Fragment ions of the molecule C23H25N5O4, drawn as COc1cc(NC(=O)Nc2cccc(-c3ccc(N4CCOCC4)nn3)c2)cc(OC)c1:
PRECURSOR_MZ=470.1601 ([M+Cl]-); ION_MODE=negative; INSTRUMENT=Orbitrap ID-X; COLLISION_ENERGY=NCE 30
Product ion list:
big peaks (> 30 %)	152.0709,189.0661,255.1242 [C14H15N4O-],340.0417
